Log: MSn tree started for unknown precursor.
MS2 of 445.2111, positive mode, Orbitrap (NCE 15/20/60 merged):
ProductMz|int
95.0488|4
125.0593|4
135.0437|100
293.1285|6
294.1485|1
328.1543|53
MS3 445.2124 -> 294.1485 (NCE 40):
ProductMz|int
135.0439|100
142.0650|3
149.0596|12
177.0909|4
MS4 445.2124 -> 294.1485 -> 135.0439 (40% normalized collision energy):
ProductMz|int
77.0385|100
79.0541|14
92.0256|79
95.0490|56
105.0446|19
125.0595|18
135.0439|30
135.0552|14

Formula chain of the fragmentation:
C27H29N2O4+ -(C8H9NO2)-> C19H20NO2+ -(C11H13N)-> C8H7O2+
Adduct: [M+H]+
Formula: C27H28N2O4
Smiles: CCOc1ccc(C(CNC(=O)c2ccc(OC)cc2)c2c[nH]c3ccccc23)cc1OC
